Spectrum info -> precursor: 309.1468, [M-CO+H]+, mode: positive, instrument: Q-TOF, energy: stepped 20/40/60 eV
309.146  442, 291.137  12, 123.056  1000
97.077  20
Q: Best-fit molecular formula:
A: C16H21ClN4O2
Q: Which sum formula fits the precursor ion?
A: C15H22ClN4O+
Q: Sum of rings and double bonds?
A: 8
Q: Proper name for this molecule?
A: 5-chloro-N,N-dimethyl-6-{[1-(2-methylcyclopropyl)-5-oxopyrrolidin-3-yl]amino}pyridine-3-carboxamide
Q: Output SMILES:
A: CC1CC1N1CC(Nc2ncc(C(=O)N(C)C)cc2Cl)CC1=O
